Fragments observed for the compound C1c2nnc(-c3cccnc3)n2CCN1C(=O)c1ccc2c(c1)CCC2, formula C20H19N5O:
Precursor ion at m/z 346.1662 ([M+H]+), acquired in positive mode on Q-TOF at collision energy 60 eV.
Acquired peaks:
m=115.0548;h=999
m=117.0705;h=873
m=145.0654;h=554
m=91.0551;h=400
m=135.0815;h=20
Ion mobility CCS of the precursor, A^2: 191.4
